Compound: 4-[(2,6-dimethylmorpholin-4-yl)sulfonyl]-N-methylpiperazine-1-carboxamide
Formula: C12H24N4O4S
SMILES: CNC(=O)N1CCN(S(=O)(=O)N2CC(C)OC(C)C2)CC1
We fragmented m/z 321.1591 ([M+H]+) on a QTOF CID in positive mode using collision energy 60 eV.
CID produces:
83.062:999[C4H7N2+] 85.076:899[C4H9N2+] 98.097:649[C6H12N+] 116.105:158 128.990:636 156.984:849 156.992:182 158.976:203
Ion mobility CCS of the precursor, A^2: 170.5
